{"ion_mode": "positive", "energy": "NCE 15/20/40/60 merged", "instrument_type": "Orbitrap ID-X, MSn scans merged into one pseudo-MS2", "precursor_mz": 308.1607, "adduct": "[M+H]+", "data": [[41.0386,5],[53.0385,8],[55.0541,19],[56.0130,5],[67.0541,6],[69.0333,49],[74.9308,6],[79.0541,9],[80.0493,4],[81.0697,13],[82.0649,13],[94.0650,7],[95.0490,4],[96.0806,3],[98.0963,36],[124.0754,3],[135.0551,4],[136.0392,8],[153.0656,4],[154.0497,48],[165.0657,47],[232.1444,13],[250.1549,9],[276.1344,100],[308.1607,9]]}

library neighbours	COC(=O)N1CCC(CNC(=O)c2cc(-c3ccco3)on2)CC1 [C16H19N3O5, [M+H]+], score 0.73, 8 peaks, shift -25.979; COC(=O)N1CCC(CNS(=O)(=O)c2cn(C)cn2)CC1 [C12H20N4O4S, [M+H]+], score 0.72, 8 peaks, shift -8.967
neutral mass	307.1532
candidate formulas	C15H21N3O4 (+0.7 ppm), C15H27ClFNS (-0.8 ppm), C13H23F2N3OS (+1.4 ppm), C9H22N7O3P (+4.1 ppm), C13H26NO5P (-4.7 ppm); 11 CHNOPSFCl formulas within 5 ppm
formula	C15H21N3O4
smiles	COC(=O)N1CCC(CNC(=O)c2cc(C3CC3)on2)CC1
